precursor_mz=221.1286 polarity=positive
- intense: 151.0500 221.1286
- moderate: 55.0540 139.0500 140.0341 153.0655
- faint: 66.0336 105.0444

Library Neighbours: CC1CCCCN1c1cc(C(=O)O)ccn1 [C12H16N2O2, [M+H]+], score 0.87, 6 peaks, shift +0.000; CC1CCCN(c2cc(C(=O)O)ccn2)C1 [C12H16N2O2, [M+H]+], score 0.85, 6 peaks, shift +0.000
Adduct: [M+H]+
Candidate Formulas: C12H16N2O2 (+0.7 ppm), C9H17FN2O3 (-4.5 ppm), C7H17ClN6 (+4.5 ppm)
Formula: C12H16N2O2
Precursor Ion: C12H17N2O2+
Rdbe: 6
Smiles: CCC1CCCN1c1cc(C(=O)O)ccn1
Instrument: Orbitrap ID-X
Collision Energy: merged NCE 20/30/45/60
